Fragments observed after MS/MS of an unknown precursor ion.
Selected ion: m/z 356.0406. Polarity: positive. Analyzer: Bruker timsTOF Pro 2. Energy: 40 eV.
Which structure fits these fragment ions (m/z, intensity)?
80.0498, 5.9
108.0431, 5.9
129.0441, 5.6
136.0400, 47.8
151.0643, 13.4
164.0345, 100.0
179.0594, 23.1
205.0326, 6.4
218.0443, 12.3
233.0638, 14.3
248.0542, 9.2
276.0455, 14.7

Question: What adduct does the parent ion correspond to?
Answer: [M+H-H2O]+
Question: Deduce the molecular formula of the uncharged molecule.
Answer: C15H13F2NO6S
Question: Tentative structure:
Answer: COc1cc(C(=O)O)cc(NS(=O)(=O)c2c(F)cccc2F)c1OC
Question: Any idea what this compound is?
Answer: 3-(2,6-difluorobenzenesulfonamido)-4,5-dimethoxybenzoic acid
